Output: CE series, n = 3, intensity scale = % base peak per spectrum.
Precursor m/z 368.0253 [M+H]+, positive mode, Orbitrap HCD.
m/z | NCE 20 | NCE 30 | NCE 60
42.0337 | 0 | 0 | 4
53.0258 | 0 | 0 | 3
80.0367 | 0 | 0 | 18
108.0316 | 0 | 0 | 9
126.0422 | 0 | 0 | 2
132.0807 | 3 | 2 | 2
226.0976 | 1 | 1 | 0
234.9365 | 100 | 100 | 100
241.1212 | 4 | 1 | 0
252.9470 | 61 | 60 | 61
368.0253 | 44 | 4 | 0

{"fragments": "234.9365 C5H4IN2O+, 80.0367 C4H4N2+", "formula": "C14H14IN3O", "smiles": "CC1Cc2ccccc2N1C(=O)c1nn(C)cc1I"}
